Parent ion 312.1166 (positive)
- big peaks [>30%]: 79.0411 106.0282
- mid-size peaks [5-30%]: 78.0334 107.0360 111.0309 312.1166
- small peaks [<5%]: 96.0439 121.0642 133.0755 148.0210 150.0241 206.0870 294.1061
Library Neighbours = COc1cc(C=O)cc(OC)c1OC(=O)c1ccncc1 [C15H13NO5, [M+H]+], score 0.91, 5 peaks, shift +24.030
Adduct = [M+H]+
Neutral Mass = 311.1092
Formula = C17H17N3OS
Precursor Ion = C17H18N3OS+
Fragments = 107.0360 C6H5NO+; 106.0282 C6H4NO+; 79.0411 C5H5N+; 78.0334 C5H4N+
Groups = amide, nitrile, pyridine, thiophene
Smiles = c1(C(=O)Nc2sc3c(c2C#N)CCC(CC)C3)ccncc1
Name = N-(3-cyano-6-ethyl-4,5,6,7-tetrahydro-1-benzothiophen-2-yl)pyridine-4-carboxamide
Instrument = Orbitrap ID-X
Collision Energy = 45% (normalized)
